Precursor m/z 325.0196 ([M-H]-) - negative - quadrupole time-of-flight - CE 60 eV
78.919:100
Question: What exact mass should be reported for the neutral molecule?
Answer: 326.0266
Question: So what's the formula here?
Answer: C13H15BrN2O3
Question: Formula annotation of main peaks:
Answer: 78.919 Br-
Question: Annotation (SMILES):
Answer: CCc1noc(C)c1CNC(=O)c1cc(C)c(Br)o1
